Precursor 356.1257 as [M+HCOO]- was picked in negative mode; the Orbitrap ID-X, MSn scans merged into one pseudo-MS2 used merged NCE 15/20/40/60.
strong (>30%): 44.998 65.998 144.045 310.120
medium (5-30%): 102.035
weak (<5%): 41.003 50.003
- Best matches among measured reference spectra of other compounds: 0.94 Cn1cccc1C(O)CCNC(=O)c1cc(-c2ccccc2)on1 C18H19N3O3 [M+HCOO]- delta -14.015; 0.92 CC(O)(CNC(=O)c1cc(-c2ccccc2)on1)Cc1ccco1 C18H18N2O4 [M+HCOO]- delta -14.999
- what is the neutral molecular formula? C17H17N3O3
- Main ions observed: 310.120 C17H16N3O3-, 144.045 C9H6NO-, 65.998 C3NO-, 50.003 C3N-, 41.003 C2HO-
- What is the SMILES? Cc1noc(C)c1CC(=O)NCc1cc(-c2ccccc2)on1
